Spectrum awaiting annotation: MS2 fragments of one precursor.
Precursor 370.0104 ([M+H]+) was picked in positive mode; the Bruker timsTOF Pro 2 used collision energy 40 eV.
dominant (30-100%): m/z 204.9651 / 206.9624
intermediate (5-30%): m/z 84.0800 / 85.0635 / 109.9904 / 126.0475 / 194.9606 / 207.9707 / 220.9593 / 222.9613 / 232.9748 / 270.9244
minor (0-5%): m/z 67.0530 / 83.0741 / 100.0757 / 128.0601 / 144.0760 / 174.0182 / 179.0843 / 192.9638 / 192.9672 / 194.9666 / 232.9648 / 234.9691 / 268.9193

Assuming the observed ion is [M+H]+, M is 370.0104 - 1.0073 = 369.0031 Da.
The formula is C15H16BrNO3S (-0.8 ppm, RDBE 8).
Fragment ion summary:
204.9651 C10H6Br+, loss of C5H11NO3S
126.0475 C10H6+, loss of C5H11BrNO3S
85.0635 C5H9O+, loss of C10H8BrNO2S
84.0800 C5H10N+, loss of C10H7BrO3S
67.0530 C5H7+, loss of C10H10BrNO3S
Fragment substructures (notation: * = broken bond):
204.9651 *c1ccc(Br)c2ccccc12
126.0475 *c1ccc(*)c2ccccc12
85.0635 *CC1CCCO1
Confirmed: O=S(=O)(NCC1CCCO1)c1ccc(Br)c2ccccc12 (C15H16BrNO3S).
